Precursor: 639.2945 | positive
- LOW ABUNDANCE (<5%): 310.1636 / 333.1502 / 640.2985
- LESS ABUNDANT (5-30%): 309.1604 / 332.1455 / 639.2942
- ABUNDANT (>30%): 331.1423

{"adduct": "[2M+Na]+", "neutral_mass": "308.1525", "formula": "C19H20N2O2", "precursor_ion": "C38H40N4NaO4+", "fragments": "331.1423 C19H20N2NaO2+", "instrument": "Bruker timsTOF Pro 2", "collision_energy": "20 eV", "ccs": "256.7"}
